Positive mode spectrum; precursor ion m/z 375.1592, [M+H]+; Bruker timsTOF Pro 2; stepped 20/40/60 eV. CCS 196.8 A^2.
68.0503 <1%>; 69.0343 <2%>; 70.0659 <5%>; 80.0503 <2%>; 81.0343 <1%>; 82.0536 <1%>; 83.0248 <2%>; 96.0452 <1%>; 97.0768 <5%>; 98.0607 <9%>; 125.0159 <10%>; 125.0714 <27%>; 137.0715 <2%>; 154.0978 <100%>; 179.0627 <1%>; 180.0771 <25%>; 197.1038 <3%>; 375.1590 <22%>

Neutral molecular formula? C19H23ClN4O2. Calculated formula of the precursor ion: C19H24ClN4O2+. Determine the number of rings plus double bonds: 10. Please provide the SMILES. c1cc(C2CCC(NC(=O)N3CCC(c4nc(C)no4)C3)C2)ccc1Cl. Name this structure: N-[3-(4-chlorophenyl)cyclopentyl]-3-(3-methyl-1,2,4-oxadiazol-5-yl)pyrrolidine-1-carboxamide.
